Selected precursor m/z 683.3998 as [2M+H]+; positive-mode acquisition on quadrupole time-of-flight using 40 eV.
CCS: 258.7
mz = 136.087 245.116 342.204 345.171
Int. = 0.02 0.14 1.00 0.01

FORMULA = C17H23N7O
FRAGMENTS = 342.204 C17H24N7O+, 245.116 C11H13N6O+
SMILES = CC1=CCCN(C(=O)Nc2cnn(Cc3nnc4n3CCCC4)c2)C1
